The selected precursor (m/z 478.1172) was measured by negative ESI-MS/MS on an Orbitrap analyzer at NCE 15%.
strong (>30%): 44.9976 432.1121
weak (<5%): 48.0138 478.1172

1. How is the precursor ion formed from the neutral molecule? [M+HCOO]-
2. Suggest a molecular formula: C24H20ClN3O3
3. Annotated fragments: 432.1121 C24H19ClN3O3-, 44.9976 CHO2-
4. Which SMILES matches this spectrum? O=C(CCc1c(-c2ccc(Cl)cc2)nc2ccccn12)NCc1ccc2c(c1)OCO2
5. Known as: N-[(2H-1,3-BENZODIOXOL-5-YL)METHYL]-3-[2-(4-CHLOROPHENYL)IMIDAZO[1,2-A]PYRIDIN-3-YL]PROPANAMIDE
